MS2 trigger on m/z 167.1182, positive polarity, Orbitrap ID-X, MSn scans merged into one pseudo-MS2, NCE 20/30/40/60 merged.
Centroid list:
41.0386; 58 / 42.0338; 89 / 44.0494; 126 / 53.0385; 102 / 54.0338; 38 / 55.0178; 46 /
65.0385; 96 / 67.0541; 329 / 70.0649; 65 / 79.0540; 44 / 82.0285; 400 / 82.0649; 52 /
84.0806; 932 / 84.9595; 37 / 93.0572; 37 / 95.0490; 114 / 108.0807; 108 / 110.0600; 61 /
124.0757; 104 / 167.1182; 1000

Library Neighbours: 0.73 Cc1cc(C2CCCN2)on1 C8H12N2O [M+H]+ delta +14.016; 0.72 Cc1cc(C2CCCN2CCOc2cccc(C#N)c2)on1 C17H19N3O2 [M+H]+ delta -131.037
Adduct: [M+H]+
Candidate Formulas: C9H14N2O (+1.9 ppm)
Formula: C9H14N2O
Fragments: 124.0757 C7H10NO+, 108.0807 C7H10N+, 95.0490 C6H7O+, 84.0806 C5H10N+, 82.0285 C4H4NO+, 67.0541 C5H7+, 53.0385 C4H5+, 44.0494 C2H6N+
Diagnostic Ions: 70.0649 = pyrrolinium (proline/pyrrolidine immonium)
Smiles: Cc1cc(C2CCCN2C)on1
